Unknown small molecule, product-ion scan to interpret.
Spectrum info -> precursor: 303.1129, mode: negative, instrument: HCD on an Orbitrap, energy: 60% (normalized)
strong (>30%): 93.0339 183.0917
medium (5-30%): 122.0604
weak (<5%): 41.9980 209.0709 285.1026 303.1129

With [M-H]- as the ion type, we get M = 303.1129 + 1.0073 = 304.1202.
21 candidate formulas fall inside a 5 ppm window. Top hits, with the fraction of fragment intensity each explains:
C12H13FN8O +1.8 ppm, 99%
C9H14F2N8O2 -2.0 ppm, 99%
C19H16N2O2 -3.3 ppm, 99%
C10H18FN6O2P -3.7 ppm, 100%
C11H18ClFN6O -4.2 ppm, 100%
Tie-break: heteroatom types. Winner C19H16N2O2 (-3.3 ppm, RDBE 13); runner-up C10H18FN6O2P needs more element kinds.
Sub-formulas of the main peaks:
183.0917 C12H11N2-, loss of C7H4O2
122.0604 C7H8NO-, loss of C12H7NO
93.0339 C6H5O-, loss of C13H10N2O
Here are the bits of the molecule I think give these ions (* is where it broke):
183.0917 *Nc1ccc(Cc2ccncc2)cc1
93.0339 *c1ccccc1O
Our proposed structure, O=C(Nc1ccc(Cc2ccncc2)cc1)c1ccccc1O, matches the formula C19H16N2O2.
